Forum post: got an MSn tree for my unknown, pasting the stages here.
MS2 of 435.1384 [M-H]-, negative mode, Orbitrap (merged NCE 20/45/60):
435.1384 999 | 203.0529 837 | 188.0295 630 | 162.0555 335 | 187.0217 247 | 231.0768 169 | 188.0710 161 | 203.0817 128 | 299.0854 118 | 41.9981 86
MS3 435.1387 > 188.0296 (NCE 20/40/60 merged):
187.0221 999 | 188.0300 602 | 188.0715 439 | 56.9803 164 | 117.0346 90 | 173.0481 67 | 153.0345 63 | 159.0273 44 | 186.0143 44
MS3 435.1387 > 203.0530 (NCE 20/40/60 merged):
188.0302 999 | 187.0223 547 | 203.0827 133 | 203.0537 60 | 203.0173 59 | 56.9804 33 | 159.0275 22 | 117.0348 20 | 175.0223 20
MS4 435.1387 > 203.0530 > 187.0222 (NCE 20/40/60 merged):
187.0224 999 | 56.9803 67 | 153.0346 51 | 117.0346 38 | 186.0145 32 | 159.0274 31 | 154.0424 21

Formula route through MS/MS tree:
C24H23N2O4S- -(C13H15N2O3)-> C11H8OS-
C24H23N2O4S- -(C12H12N2O3)-> C12H11OS- -(CH4)-> C11H7OS-
1. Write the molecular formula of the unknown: C24H24N2O4S
2. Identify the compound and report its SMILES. COc1ccc(-c2cc(C(=O)N3CCN(C(=O)c4cccc(O)c4)CC3)sc2C)cc1
